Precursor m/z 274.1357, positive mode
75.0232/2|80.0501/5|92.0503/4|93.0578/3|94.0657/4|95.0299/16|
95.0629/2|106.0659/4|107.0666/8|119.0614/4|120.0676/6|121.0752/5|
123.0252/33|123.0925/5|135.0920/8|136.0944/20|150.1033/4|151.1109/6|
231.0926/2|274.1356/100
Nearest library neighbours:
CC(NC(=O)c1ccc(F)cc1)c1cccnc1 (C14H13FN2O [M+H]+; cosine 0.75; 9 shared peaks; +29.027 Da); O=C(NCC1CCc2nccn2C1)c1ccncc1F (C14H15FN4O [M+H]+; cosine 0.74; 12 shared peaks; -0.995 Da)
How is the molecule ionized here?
[M+H]+
Formulas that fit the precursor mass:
C15H16FN3O (+2.5 ppm), C14H21ClFNO (-4.2 ppm), C12H20FN3OS (-9.8 ppm); 16 CHNOPSFCl formulas within 10 ppm
Which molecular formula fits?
C15H16FN3O
Identify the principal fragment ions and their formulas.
135.0920 C8H11N2+; 123.0252 C7H4FO+; 121.0752 C7H9N2+; 120.0676 C7H8N2+; 95.0299 C6H4F+
Translate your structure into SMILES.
CN(C)c1cc(CNC(=O)c2ccc(F)cc2)ccn1
Instrument:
Bruker timsTOF Pro 2
Collision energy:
20/40/60 eV combined
CCS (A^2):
167.0
